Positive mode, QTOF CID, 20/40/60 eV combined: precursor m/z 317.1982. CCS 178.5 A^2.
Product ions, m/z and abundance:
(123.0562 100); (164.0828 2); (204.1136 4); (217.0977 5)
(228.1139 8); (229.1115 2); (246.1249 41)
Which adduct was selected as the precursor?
[M+H]+
What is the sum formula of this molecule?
C17H24N4O2
Assigned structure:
Cc1ccc(C(CNC(=O)c2nn(C)cc2C)N2CCCC2)o1
Proposed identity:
1,4-dimethyl-N-[2-(5-methylfuran-2-yl)-2-(pyrrolidin-1-yl)ethyl]-1H-pyrazole-3-carboxamide
